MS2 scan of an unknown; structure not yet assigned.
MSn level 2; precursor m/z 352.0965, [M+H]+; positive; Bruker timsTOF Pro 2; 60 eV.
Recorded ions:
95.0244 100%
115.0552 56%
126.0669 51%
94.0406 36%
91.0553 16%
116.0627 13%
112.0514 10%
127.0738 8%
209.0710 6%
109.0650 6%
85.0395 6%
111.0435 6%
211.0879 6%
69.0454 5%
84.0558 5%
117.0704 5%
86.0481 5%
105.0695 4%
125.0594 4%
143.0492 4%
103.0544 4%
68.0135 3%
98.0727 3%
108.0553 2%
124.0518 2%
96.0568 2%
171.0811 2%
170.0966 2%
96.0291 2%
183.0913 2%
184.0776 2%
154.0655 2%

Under [M+H]+, neutral M equals 352.0965 - 1.0073 = 351.0892 Da.
Elemental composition C15H17N3O5S (+0.9 ppm, RDBE 9), picked from 102 formulas within 10 ppm.
Fragment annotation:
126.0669 C5H8N3O+, loss of C10H10O4S
116.0627 C9H8+, loss of C6H10N3O5S
115.0552 C9H7+, loss of C6H11N3O5S
112.0514 C4H6N3O+, loss of C11H12O4S
95.0244 C4H3N2O+, loss of C11H15NO4S
94.0406 C4H4N3+, loss of C11H14O5S
91.0553 C7H7+, loss of C8H11N3O5S; benzyl/tropylium
84.0558 C3H6N3+, loss of C12H12O5S
69.0454 C3H5N2+, loss of C12H13NO5S
Formula C15H17N3O5S - structure COc1nn(C)cc1NS(=O)(=O)c1cc(C(=O)O)cc2c1CCC2.
